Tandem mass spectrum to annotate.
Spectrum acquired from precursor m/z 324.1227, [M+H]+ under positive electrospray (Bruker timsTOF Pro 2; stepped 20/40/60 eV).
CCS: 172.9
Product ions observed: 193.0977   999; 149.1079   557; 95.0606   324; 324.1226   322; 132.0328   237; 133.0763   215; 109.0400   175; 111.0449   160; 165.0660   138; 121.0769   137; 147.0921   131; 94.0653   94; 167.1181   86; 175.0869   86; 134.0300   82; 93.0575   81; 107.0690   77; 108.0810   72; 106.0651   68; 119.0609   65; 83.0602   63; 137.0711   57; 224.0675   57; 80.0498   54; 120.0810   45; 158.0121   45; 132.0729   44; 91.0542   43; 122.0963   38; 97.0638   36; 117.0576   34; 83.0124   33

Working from [M+H]+: M = 324.1227 - 1.0073 = 323.1154 Da.
formula_candidates=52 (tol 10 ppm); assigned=C14H18ClN5O2; error=+1.6 ppm; rdbe=8
Fragments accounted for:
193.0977 C10H13N2O2+, loss of C4H6ClN3
149.1079 C9H13N2+, loss of C5H6ClN3O2
133.0763 C8H9N2+, loss of C6H10ClN3O2
132.0328 C4H7ClN3+, loss of C10H12N2O2
95.0606 C5H7N2+, loss of C9H12ClN3O2
Pretty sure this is Cc1n[nH]c(NC(=O)C2CCCOC2c2ccnn2C)c1Cl - formula checks out as C14H18ClN5O2.
